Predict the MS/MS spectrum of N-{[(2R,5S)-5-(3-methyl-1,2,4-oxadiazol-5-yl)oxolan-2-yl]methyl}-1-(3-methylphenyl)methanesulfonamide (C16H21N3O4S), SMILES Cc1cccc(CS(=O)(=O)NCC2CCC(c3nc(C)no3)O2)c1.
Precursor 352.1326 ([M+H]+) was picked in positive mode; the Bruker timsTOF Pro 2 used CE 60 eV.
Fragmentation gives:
105.0703 100
103.0549 14
79.0550 15
77.0392 15
